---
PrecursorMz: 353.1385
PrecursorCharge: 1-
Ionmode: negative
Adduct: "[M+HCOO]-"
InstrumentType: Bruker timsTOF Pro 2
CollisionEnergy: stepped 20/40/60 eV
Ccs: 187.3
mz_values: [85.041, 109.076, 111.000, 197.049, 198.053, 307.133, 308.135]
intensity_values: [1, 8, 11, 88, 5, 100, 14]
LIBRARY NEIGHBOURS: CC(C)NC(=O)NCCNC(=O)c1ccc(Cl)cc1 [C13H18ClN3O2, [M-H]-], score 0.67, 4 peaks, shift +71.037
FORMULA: C15H21ClN4O
PRECURSOR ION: C16H22ClN4O3-
FRAGMENTS: 307.133 C15H20ClN4O-, 111.000 C6H4Cl-, 109.076 C6H9N2-
RDBE: 7
SMILES: N(C(N)=NCCNC(=O)c1ccc(Cl)cc1)C(C)C1CC1
NAME: N-[2-({amino[(1-cyclopropylethyl)amino]methylidene}amino)ethyl]-4-chlorobenzamide
